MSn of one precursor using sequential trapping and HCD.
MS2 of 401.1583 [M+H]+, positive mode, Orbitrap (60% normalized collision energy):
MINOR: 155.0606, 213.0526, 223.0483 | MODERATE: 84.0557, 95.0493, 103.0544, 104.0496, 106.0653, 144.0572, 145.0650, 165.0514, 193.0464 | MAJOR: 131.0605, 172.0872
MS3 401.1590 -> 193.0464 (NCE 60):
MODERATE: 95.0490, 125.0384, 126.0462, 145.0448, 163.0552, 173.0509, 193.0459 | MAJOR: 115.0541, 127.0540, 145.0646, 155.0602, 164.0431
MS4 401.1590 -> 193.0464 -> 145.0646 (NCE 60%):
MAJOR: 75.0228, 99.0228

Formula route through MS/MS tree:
C21H20F3N4O+ -(C10H13FN4)-> C11H7F2O+
1. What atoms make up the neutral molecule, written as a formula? C21H19F3N4O
2. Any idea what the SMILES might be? c1ccccc1C(NC(=O)C1CC1c1ccc(C(F)(F)F)cc1)c1n[nH]c(C)n1
